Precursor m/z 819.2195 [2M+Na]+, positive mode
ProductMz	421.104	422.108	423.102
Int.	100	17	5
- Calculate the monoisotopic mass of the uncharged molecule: 398.1146
- What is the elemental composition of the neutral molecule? C20H19ClN4O3
- Instrument: Bruker timsTOF Pro 2
- Which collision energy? 40 eV
- CCS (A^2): 287.9
